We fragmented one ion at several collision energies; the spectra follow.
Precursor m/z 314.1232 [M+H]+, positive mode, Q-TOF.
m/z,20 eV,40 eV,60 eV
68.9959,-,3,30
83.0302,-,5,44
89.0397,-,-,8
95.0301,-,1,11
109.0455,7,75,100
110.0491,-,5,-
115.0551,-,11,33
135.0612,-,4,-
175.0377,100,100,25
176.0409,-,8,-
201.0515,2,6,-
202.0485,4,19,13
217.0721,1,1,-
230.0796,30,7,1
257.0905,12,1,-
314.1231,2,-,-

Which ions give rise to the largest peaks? 230.0796 C11H11F3NO+; 202.0485 C9H7F3NO+; 175.0377 C8H6F3O+; 68.9959 CF3+. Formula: C13H14F3N5O. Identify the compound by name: N-[(1-methyl-1H-1,2,3,4-tetrazol-5-yl)methyl]-1-[3-(trifluoromethoxy)phenyl]cyclopropan-1-amine. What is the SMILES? C1CC1(NCc1nnnn1C)c1cccc(OC(F)(F)F)c1.
